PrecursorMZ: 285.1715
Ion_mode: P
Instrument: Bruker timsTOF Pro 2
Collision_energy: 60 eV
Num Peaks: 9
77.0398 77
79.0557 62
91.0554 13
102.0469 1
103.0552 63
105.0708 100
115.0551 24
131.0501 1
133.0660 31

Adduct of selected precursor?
[M+H]+
Write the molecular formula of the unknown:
C16H20N4O
Any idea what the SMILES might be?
CCc1ccccc1C(=O)N1CCC(n2ccnn2)CC1
